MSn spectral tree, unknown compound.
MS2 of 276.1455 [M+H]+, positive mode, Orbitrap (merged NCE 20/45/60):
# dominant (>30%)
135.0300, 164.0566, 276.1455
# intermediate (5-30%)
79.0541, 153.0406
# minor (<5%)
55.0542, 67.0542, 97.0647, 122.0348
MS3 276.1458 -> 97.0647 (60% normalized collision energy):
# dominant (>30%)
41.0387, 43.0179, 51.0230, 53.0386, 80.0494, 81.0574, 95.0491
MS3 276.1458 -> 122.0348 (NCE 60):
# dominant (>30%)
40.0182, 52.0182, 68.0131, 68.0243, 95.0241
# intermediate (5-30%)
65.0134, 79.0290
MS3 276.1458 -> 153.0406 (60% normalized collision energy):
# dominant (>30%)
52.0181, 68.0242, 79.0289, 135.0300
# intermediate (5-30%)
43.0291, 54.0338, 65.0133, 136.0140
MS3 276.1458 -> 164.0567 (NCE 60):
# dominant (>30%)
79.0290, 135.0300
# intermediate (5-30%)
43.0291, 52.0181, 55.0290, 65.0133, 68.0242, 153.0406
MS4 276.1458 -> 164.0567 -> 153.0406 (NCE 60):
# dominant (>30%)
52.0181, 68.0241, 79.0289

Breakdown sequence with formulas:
C13H18N5O2+ -(C7H9N5O)-> C6H9O+
C13H18N5O2+ -(C7H12O)-> C6H6N5O+
Elemental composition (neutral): C13H17N5O2
What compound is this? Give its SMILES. O=c1[nH]c(N2CCC3(CCCOC3)C2)nc2[nH]ncc12
